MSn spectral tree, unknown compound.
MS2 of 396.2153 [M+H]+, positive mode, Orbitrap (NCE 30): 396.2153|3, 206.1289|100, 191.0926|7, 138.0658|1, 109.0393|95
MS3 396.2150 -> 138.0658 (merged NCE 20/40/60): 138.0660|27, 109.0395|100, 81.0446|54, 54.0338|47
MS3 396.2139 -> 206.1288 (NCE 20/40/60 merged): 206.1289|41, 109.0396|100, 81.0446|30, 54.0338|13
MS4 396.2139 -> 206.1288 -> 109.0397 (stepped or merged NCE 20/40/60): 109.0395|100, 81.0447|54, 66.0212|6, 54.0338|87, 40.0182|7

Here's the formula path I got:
C20H26N7O2+ -(C14H18N4O)-> C6H8N3O+
C20H26N7O2+ -(C9H10N4O)-> C11H16N3O+ -(C6H11N)-> C5H5N2O+
Formula	C20H25N7O2
Smiles	n1cnc(OCC2CCN(C(=O)c3cncn3C)CC2)cc1-n1nc(C)cc1C
